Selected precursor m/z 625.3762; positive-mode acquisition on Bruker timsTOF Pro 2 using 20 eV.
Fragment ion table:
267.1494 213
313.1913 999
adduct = [2M+H]+
formula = C19H24N2O2
fragments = 313.1913 C19H25N2O2+, 267.1494 C17H19N2O+
rdbe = 9
groups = urea, benzene ring
smiles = CCOCc1ccc(CNC(=O)NCc2ccc(C)cc2)cc1
